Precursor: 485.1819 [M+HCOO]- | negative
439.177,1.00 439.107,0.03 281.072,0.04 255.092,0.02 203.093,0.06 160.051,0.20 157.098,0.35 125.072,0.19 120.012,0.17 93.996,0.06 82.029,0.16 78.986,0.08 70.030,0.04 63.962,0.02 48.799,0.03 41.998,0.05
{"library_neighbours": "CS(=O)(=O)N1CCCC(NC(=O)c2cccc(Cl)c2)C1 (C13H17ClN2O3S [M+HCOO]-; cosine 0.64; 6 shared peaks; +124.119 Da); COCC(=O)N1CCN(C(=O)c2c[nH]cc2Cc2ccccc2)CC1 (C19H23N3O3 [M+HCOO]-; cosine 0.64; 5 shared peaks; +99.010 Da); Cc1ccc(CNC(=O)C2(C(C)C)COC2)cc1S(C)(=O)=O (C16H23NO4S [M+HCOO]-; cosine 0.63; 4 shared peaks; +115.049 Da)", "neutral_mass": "440.1842", "formula": "C18H28N6O5S", "diagnostic_ions": "41.998 = cyanate", "smiles": "COCCN1CCN(C(=O)Nc2ccc(N3CCN(S(C)(=O)=O)CC3)nc2)CC1=O", "instrument": "Orbitrap ID-X, MSn scans merged into one pseudo-MS2", "collision_energy": "stepped or merged NCE 15/20/40/60"}
